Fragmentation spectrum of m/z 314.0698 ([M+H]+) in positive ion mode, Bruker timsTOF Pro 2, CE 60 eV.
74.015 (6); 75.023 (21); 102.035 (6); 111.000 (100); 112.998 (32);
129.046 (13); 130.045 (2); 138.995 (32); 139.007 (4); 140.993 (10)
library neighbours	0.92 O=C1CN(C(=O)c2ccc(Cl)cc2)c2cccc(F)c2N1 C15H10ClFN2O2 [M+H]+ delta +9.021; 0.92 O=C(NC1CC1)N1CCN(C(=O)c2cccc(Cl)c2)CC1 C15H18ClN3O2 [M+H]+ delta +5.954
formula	C16H12ClN3O2
groups	ester; benzene ring; pyrimidine; aryl chloride
smiles	c1ccc(C(=O)OCc2nc(N)c3ccccc3n2)c(Cl)c1
